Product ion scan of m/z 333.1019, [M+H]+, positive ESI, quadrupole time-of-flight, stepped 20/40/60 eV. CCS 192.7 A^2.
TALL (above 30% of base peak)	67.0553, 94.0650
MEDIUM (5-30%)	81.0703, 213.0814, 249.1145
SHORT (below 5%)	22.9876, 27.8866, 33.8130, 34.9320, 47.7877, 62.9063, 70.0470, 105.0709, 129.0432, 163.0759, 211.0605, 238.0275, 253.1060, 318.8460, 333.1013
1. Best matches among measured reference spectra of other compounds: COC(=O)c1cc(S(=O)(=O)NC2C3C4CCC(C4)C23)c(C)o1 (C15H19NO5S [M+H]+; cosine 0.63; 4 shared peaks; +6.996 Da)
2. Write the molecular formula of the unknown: C15H16N4O3S
3. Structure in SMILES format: CS(=O)(=O)Nc1cccc(-c2noc(C3(C#N)CCCC3)n2)c1
